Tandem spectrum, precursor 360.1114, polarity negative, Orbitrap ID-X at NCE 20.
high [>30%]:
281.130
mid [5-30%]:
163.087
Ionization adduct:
[M+Cl]-
Neutral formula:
C18H19N3O3
What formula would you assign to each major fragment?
281.130 C17H17N2O2-; 163.087 C9H11N2O-
What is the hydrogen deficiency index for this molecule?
11
Top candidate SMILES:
CN(C)C(=O)c1cccc(NC(=O)NC2COc3ccccc32)c1
